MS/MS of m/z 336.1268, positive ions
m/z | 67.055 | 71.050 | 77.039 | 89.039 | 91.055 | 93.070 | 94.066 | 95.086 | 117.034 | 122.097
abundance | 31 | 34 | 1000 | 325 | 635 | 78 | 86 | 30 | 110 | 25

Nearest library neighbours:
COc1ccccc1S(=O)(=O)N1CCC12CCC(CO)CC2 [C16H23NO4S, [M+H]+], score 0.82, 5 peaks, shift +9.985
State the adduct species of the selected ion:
[M+H]+
Formula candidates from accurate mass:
C9H23ClFN5O3S (+0.3 ppm), C17H21NO4S (+1.2 ppm), C17H19ClFN3O (-1.6 ppm), C11H21ClF3N3O3 (-8.4 ppm); 59 CHNOPSFCl formulas within 10 ppm
Which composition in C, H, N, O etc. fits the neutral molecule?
C17H21NO4S
Formula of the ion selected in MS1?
C17H22NO4S+
What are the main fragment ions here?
91.055 C7H7+, 89.039 C7H5+, 77.039 C6H5+
Write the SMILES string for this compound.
COC1CC(N(C)S(=O)(=O)c2cccc3ccoc23)C12CCC2
Instrument:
Bruker timsTOF Pro 2
CE:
60 eV
Collision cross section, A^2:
267.5
